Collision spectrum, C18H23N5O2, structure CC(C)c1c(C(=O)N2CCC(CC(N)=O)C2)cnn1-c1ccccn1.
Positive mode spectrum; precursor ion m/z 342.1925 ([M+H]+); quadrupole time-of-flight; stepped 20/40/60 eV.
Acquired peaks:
    (78.035,4%) [C5H4N+]
    (143.072,3%)
    (159.092,2%)
    (169.077,2%) [C11H9N2+]
    (170.073,3%) [C10H8N3+]
    (171.080,3%)
    (186.103,8%) [C11H12N3+]
    (196.088,3%) [C12H10N3+]
    (198.067,3%) [C11H8N3O+]
    (199.074,2%)
    (214.099,100%) [C12H12N3O+]
    (342.194,5%) [C18H24N5O2+]
Collision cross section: 182.5
